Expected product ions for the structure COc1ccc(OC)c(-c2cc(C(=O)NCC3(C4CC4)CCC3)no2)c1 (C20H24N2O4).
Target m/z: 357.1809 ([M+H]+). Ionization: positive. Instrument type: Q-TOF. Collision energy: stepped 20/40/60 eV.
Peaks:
DOMINANT, 30-100%: m/z 249.0880 190.0870 232.0615 204.0664 109.1022 162.0678 177.0792 261.0876 136.0528
INTERMEDIATE, 5-30%: m/z 165.0557 176.0714 146.0609 357.1823 191.0708 147.0684
